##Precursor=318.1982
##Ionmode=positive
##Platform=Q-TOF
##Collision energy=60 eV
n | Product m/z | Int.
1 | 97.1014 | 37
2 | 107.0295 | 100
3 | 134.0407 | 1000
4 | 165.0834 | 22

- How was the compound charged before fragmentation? [M+H]+
- What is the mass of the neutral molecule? 317.1903
- Proposed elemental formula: C18H24FN3O
- Label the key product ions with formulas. 134.0407 C8H5FN+; 107.0295 C7H4F+; 97.1014 C7H13+
- What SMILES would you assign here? CC1CCCCC1NCC(=O)N(C)Cc1cc(C#N)ccc1F
- Library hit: N-[(5-cyano-2-fluorophenyl)methyl]-N-methyl-2-[(2-methylcyclohexyl)amino]acetamide
